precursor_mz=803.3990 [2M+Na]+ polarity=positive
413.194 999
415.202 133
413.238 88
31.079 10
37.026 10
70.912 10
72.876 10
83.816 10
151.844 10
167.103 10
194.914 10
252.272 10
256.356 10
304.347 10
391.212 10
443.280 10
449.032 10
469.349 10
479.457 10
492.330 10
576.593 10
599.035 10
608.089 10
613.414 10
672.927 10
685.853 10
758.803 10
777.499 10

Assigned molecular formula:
C23H26N4O2
Write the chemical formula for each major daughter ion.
413.194 C23H26N4NaO2+
Calc. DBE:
13
MS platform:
Bruker timsTOF Pro 2
Which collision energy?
20 eV
Collision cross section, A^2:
260.1
